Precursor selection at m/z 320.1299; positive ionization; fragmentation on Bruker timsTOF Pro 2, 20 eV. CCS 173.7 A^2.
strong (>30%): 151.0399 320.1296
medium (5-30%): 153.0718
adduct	[M+H]+
neutral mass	319.1220
candidate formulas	C12H21F4NO2S (-0.9 ppm), C14H19F2NO5 (-1.6 ppm), C17H18FNO4 (+2.0 ppm); 45 CHNOPSFCl formulas within 10 ppm
formula	C17H18FNO4
fragments	153.0718 C9H10FO+
smiles	COc1ccc(C(=O)NCCc2ccc(OC)c(F)c2)c(O)c1
name	N-[2-(3-fluoro-4-methoxyphenyl)ethyl]-2-hydroxy-4-methoxybenzamide
